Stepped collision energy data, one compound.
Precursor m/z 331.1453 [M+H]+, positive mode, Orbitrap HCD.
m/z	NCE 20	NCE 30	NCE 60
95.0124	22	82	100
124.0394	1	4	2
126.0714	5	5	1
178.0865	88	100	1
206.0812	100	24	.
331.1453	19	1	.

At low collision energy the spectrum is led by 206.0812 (C11H12NO3+); at high energy, 95.0124 (C5H3O2+) takes over.
FRAGMENTS	206.0812 C11H12NO3+; 178.0865 C10H12NO2+; 95.0124 C5H3O2+
FORMULA	C18H19FN2O3
SMILES	c1(F)ccccc1N(C)C(=O)C1CCN(C(=O)c2ccoc2)CC1
